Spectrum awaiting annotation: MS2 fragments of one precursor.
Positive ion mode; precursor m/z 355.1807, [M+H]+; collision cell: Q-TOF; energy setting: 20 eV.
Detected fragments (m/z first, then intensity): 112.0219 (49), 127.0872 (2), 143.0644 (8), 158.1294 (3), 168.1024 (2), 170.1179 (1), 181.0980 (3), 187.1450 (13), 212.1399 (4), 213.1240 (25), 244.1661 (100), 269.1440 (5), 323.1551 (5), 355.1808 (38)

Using [M+H]+, the arithmetic 355.1807 - 1.0073 gives 354.1734 Da for M.
There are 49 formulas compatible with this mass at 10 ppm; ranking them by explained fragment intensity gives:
C16H26N4O3S +2.4 ppm, 100%
C10H27N8O2PS +5.3 ppm, 100%
C13H27FN4O4S -0.8 ppm, 96%
C11H24F2N8OS -7.8 ppm, 92%
Rather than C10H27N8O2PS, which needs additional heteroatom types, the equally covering C16H26N4O3S is selected (+2.4 ppm, RDBE 6).
Taking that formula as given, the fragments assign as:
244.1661 C11H22N3O3+, loss of C5H5NS
213.1240 C10H17N2O3+, loss of C6H10N2S
187.1450 C9H19N2O2+, loss of C7H8N2OS
143.0644 C6H11N2S+, loss of C10H16N2O3
112.0219 C5H6NS+, loss of C11H21N3O3
Annotated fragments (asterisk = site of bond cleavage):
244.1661 *N(C)C(=O)NC1CCN(C(=O)CCOC)CC1
213.1240 *C(=O)NC1CCN(C(=O)CCOC)CC1
187.1450 *NC1CCN(C(=O)CCOC)CC1
143.0644 *N(C)Cc1cnc(C)s1
Hit: 1-[1-(3-methoxypropanoyl)piperidin-4-yl]-3-methyl-3-[(2-methyl-1,3-thiazol-5-yl)methyl]urea, C16H26N4O3S, COCCC(=O)N1CCC(NC(=O)N(C)Cc2cnc(C)s2)CC1
